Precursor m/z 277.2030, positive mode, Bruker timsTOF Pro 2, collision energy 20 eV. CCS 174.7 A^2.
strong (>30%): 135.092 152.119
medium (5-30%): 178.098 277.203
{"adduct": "[M+H]+", "neutral_mass": "276.1950", "formula": "C15H24N4O", "precursor_ion": "C15H25N4O+", "fragments": "178.098 C9H12N3O+; 152.119 C8H14N3+; 135.092 C8H11N2+", "rdbe": "6", "smiles": "O=C(NCc1cn2c(n1)CCCC2)NCC1CCCC1"}
